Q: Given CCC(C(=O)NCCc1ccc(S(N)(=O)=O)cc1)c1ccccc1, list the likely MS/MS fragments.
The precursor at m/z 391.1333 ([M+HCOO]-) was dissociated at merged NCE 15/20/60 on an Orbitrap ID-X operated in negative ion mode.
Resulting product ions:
strong (>30%): 78.9727 [HNO2S-] 170.0273 [C7H8NO2S-] 345.1273 [C18H21N2O3S-]
medium (5-30%): 154.0086 [C7H6O2S-] 225.0330 [C9H9N2O3S-]
weak (<5%): 41.9980 [CNO-] 93.9598 182.0273 [C8H8NO2S-]
